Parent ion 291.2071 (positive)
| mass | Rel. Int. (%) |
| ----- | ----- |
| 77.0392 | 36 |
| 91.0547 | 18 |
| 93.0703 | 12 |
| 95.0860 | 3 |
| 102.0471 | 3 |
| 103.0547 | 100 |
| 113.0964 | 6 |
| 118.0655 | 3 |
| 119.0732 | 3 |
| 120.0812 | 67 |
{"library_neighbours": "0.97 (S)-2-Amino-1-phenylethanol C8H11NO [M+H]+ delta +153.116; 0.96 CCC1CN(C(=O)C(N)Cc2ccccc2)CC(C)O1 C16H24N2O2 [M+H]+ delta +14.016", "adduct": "[M+H]+", "neutral_mass": "290.1994", "formula": "C17H26N2O2", "smiles": "C1(CCN(C)C(=O)C(N)Cc2ccccc2)CCOCC1", "name": "2-amino-N-methyl-N-[2-(oxan-4-yl)ethyl]-3-phenylpropanamide", "instrument": "Bruker timsTOF Pro 2", "collision_energy": "60 eV", "ccs": "171.2"}
